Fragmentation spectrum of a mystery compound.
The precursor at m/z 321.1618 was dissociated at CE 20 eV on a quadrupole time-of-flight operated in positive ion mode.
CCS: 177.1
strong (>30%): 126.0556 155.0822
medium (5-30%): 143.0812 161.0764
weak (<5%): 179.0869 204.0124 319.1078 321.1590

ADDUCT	[M+H]+
FORMULA	C17H21FN2O3
SMILES	CNC(=O)C1(C(=O)NCC2CCOC2c2ccc(F)cc2)CC1
